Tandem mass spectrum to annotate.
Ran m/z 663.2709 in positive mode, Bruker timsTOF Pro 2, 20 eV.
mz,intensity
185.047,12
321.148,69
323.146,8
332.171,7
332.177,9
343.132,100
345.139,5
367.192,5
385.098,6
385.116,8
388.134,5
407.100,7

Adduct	[2M+Na]+
Neutral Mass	320.1419
Precursor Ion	C28H40N12NaO2S2+
Formula	C14H20N6OS
Rdbe	8
Groups	urea, pyrazole
Name	3-(5-cyclopropyl-1,3,4-thiadiazol-2-yl)-1-[1-(1-ethyl-1H-pyrazol-4-yl)propyl]urea
Smiles	CCC(NC(=O)Nc1nnc(C2CC2)s1)c1cnn(CC)c1
